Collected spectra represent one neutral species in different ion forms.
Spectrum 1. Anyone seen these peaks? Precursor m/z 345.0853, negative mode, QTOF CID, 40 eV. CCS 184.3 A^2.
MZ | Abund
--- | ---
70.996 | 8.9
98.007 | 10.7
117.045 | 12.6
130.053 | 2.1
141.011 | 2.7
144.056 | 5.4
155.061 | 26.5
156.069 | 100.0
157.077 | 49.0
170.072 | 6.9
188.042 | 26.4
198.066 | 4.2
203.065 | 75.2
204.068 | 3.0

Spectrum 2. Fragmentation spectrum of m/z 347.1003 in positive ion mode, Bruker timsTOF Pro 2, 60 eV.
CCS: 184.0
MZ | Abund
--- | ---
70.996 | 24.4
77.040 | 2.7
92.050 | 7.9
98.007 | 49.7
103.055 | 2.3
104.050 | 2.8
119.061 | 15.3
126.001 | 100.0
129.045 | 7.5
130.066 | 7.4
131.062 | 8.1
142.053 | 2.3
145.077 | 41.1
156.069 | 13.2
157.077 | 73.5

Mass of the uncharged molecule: 346.0926 from 345.0853 as [M-H]-, 346.0930 from 347.1003 as [M+H]+.
formula: C16H18N4OS2
fragments: from the [M-H]- precursor, 203.065 C11H11N2S-; 188.042 C10H8N2S-; 157.077 C10H9N2-; 156.069 C10H8N2-; 155.061 C10H7N2-
smiles: c1(C)ncsc1C(=O)NC(CCSC)c1nc2ccccc2[nH]1
